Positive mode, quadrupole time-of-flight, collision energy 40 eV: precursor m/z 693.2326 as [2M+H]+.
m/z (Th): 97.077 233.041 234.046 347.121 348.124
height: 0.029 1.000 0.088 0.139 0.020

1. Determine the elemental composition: C18H16F2N2O3
2. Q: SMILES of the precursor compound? O=C1CCN(C(=O)c2ccc(Oc3ccc(F)cc3F)cc2)CCN1
